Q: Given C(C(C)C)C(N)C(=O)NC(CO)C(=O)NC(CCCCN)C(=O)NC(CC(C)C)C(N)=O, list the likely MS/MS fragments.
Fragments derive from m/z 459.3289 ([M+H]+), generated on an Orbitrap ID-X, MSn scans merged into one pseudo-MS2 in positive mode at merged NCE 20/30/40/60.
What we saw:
55.0543 39 C4H7+
56.0495 402 C3H6N+
60.0444 67 C2H6NO+
67.0542 30 C5H7+
84.0807 999 C5H10N+
86.0962 170 C5H12N+
101.1073 22 C5H13N2+
129.1022 528 C6H13N2O+
197.1651 30 C11H21N2O+
198.1239 28 C9H16N3O2+
216.1347 133 C9H18N3O3+
259.2133 45 C12H27N4O2+
311.2091 24 C15H27N4O3+
329.2192 40 C15H29N4O4+
442.3039 31 C21H40N5O5+
459.3305 41 C21H43N6O5+
